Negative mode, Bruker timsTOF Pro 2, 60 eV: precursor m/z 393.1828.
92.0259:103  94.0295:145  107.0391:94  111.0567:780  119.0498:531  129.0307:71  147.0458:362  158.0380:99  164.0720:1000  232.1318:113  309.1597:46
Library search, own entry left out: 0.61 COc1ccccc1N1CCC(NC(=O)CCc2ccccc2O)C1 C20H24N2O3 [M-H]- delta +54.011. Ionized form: [M+HCOO]-. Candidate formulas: C16H29ClF4O (+0.8 ppm), C19H25FN2O3 (-0.9 ppm), C11H27ClF2N6O2 (-1.8 ppm), C14H28N4O4S (+4.2 ppm), C19H25F5 (-8.7 ppm); 40 CHNOPSFCl formulas within 10 ppm. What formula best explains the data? C19H25FN2O3. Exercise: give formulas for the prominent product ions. 164.0720 C9H10NO2-; 119.0498 C8H7O-; 111.0567 C5H7N2O-. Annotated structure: NC(=O)C1CC(F)CN1C(=O)CCc1cccc(OC2CCCC2)c1.
